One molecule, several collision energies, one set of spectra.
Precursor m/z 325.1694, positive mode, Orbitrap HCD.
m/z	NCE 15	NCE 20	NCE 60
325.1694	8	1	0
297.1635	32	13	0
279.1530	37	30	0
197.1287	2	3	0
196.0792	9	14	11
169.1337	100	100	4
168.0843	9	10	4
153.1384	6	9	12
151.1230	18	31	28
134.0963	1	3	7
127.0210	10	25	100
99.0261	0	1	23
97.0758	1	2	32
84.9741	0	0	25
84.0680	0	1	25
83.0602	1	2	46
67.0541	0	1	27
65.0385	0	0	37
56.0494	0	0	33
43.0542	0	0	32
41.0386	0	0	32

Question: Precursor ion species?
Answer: [M+H]+
Question: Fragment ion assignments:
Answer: 169.1337 C9H17N2O+, 153.1384 C9H17N2+, 151.1230 C9H15N2+, 97.0758 C5H9N2+, 84.0680 C4H8N2+, 83.0602 C4H7N2+, 67.0541 C5H7+, 65.0385 C5H5+
Question: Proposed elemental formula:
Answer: C15H24N4O2S
Question: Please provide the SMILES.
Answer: N1(C(=O)c2snnc2CCC)CCN(CC(O)C2CC2)CC1
